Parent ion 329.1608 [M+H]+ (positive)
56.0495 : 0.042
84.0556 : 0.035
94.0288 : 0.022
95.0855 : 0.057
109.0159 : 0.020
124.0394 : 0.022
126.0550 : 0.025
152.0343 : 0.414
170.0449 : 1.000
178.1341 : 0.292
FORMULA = C17H20N4O3
FRAGMENTS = 178.1341 C10H16N3+, 152.0343 C7H6NO3+, 95.0855 C7H11+, 84.0556 C3H6N3+
SMILES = COc1cc[nH]c(=O)c1C(=O)Nc1cc(C2CC3CCC2C3)[nH]n1
INSTRUMENT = Orbitrap ID-X
COLLISION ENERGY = NCE 60
